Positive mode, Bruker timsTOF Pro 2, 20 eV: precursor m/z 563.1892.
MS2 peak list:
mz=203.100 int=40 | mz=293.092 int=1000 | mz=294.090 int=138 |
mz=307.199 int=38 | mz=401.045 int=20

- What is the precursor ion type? [2M+Na]+
- Empirical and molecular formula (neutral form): C15H14N2O3
